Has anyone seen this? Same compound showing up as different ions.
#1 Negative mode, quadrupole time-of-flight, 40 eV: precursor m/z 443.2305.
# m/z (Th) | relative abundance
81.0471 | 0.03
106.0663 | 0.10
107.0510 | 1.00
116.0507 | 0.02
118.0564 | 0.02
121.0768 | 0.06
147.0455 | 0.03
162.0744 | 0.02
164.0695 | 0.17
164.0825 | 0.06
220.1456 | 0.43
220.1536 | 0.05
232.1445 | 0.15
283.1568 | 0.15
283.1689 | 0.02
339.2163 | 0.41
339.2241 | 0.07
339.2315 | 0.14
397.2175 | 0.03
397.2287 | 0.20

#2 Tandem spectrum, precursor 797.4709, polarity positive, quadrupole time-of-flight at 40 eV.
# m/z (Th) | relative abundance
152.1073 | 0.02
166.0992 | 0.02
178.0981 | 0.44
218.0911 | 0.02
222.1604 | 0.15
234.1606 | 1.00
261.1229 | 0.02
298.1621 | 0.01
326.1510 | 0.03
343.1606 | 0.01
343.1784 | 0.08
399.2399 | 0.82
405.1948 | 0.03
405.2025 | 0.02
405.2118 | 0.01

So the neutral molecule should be 398.2323 from 443.2305 as [M+HCOO]-, 398.2318 from 797.4709 as [2M+H]+.
Which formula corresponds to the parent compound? C22H30N4O3. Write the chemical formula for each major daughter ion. from the [M+HCOO]- precursor, 283.1568 C16H19N4O-; 232.1445 C13H18N3O-; 220.1456 C12H18N3O-; 107.0510 C7H7O-; 106.0663 C7H8N-. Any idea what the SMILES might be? Cc1ccccc1OCC(=O)NCC1CC(=O)N(C(C)(C)C)C1c1cnn(C)c1.
